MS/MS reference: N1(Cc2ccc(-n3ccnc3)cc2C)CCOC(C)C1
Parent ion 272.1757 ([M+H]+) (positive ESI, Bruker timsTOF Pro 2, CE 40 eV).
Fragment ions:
strong (>30%): 171.0920 172.0999
medium (5-30%): 156.0686 159.0922 272.1756
weak (<5%): 104.0615 130.0653 144.0813 157.0757 158.0831
